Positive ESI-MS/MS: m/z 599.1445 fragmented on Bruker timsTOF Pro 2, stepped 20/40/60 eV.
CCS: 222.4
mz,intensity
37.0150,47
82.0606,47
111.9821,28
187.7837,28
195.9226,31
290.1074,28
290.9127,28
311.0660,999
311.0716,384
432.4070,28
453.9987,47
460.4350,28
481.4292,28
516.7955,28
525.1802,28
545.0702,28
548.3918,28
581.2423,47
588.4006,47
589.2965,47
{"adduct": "[2M+Na]+", "formula": "C11H16N2O5S", "smiles": "O=C(O)CC1CCCCN1S(=O)(=O)Cc1ccon1"}
